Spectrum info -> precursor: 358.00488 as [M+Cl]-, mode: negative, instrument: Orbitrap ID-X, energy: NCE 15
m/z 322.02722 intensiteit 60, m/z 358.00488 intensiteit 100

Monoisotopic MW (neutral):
323.0341
Predicted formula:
C13H11Cl2N5O
Parent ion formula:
C13H11Cl3N5O-
What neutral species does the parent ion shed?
ClH (hydrogen chloride) to 322.02722
2D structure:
n1nnn(C)c1NCc1ccc(-c2ccc(Cl)cc2Cl)o1
